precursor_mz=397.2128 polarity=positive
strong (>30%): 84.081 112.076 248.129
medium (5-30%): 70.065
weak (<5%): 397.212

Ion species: [M+H]+. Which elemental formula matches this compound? C23H28N2O4. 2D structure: COc1cc(CNC2c3ccccc3CC2O)ccc1OCC(=O)N1CCCC1. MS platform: Bruker timsTOF Pro 2. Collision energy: stepped 20/40/60 eV. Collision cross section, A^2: 193.8.
